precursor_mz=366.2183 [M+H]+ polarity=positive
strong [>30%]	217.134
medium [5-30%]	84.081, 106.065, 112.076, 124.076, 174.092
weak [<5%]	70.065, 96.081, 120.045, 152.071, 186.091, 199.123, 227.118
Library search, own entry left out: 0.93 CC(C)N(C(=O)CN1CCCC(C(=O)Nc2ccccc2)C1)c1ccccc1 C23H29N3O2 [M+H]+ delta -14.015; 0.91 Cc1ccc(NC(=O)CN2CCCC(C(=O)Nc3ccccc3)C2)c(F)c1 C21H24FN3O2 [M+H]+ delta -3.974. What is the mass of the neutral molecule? 365.2103. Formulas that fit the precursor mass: C22H27N3O2 (+1.9 ppm), C16H32ClN3O4 (+7.9 ppm), C18H23N9 (+9.3 ppm); 35 CHNOPSFCl formulas within 10 ppm. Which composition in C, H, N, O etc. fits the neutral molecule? C22H27N3O2. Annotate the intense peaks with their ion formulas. 217.134 C13H17N2O+, 174.092 C11H12NO+, 152.071 C8H10NO2+, 124.076 C7H10NO+, 112.076 C6H10NO+, 106.065 C7H8N+, 96.081 C6H10N+, 84.081 C5H10N+. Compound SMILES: CCN(C(=O)CN1CCCC(C(=O)Nc2ccccc2)C1)c1ccccc1. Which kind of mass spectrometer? Bruker timsTOF Pro 2. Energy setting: 40 eV. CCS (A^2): 198.7.
